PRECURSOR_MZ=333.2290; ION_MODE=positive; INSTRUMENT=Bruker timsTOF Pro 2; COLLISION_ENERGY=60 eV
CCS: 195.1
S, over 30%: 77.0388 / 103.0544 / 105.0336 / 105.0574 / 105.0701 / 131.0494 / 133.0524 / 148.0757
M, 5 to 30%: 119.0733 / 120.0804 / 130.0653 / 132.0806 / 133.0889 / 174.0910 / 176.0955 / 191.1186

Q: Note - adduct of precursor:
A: [M+H]+
Q: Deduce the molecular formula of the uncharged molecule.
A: C18H28N4O2
Q: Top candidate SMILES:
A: CC(N)c1ccc(C(=O)NCCNC(=O)NC2CCCCC2)cc1
Q: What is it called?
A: 4-(1-aminoethyl)-N-{2-[(cyclohexylcarbamoyl)amino]ethyl}benzamide
